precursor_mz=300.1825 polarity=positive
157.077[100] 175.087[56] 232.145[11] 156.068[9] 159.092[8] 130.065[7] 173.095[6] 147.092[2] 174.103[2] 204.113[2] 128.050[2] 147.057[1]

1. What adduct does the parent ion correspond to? [M+H]+
2. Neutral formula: C16H21N5O
3. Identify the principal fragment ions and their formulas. 232.145 C13H18N3O+, 175.087 C10H11N2O+, 159.092 C10H11N2+, 157.077 C10H9N2+, 156.068 C10H8N2+, 130.065 C9H8N+
4. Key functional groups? amide, pyridine, pyrrolidine, imidazole
5. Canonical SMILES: n1ccn(CCCNC(=O)c2cccnc2N2CCCC2)c1
6. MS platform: Bruker timsTOF Pro 2
7. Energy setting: 40 eV
8. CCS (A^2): 165.2
